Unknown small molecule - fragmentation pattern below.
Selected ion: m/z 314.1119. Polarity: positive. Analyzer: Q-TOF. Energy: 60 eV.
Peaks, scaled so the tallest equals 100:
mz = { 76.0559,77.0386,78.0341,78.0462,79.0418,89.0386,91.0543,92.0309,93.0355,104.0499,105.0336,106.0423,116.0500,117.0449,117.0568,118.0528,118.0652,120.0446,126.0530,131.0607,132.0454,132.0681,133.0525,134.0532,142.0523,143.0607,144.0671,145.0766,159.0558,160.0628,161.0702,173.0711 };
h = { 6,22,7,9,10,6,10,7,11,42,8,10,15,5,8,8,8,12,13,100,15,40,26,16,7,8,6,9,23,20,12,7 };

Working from [M+H]+: M = 314.1119 - 1.0073 = 313.1046 Da.
Of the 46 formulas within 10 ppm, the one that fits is C14H14F3N3O2 (+2.6 ppm, RDBE 8).
Major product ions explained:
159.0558 C9H7N2O+, loss of C5H8F3NO
133.0525 C8H7NO+, loss of C6H8F3N2O
132.0681 C8H8N2+, loss of C6H7F3NO2
131.0607 C8H7N2+, loss of C6H8F3NO2
77.0386 C6H5+, loss of C8H10F3N3O2; phenyl
Interpreted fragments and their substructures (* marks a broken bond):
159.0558 *Oc1ccc(-n2cccn2)cc1
77.0386 *c1ccc(*)cc1
Our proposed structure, CN(CC(F)(F)F)C(=O)COc1ccc(-n2cccn2)cc1, matches the formula C14H14F3N3O2.
